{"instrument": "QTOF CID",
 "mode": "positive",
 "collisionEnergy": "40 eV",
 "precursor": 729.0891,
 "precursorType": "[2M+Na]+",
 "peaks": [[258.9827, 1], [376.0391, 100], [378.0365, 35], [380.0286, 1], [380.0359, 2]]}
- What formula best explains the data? C16H16ClNO4S
- Tentative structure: COc1cc(S(=O)(=O)N2CCc3ccccc32)c(OC)cc1Cl
